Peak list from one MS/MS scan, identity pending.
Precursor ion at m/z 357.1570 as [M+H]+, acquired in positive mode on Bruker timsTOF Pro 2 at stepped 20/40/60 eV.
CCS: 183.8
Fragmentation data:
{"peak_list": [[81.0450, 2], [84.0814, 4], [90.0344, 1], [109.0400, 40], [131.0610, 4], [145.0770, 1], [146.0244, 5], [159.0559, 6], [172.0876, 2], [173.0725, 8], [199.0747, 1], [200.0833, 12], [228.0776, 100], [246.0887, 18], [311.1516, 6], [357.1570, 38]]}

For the [M+H]+ case the neutral comes to 357.1570 - 1.0073 = 356.1497 Da.
For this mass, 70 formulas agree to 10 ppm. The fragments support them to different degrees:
C10H22ClFN8O3 +2.8 ppm, 71%
C18H20N4O4 +3.6 ppm, 96%
C14H24F3N2O3P +5.8 ppm, 76%
In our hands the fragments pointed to C18H20N4O4: +3.6 ppm, RDBE 11.
Annotated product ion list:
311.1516 C17H19N4O2+, loss of formic acid (or H2O + CO) (CH2O2)
228.0776 C12H10N3O2+, loss of C6H11NO2
200.0833 C11H10N3O+, loss of C7H11NO3
173.0725 C10H9N2O+, loss of C8H12N2O3
159.0559 C9H7N2O+, loss of C9H14N2O3
146.0244 C8H4NO2+, loss of C10H17N3O2
109.0400 C5H5N2O+, loss of C13H16N2O3
The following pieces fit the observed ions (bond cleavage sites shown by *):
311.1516 *C1CCCCN1C(=O)c1cccc(NC(=O)c2cncn2C)c1
228.0776 *C(=O)c1cccc(NC(=O)c2cncn2C)c1
200.0833 *c1cccc(NC(=O)c2cncn2C)c1
146.0244 *C(=O)Nc1cccc(C(*)=O)c1
Confirmed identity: 1-[3-(1-methyl-1H-imidazole-5-amido)benzoyl]piperidine-2-carboxylic acid, C18H20N4O4, C1(C(=O)O)CCCCN1C(=O)c1cccc(NC(=O)c2cncn2C)c1
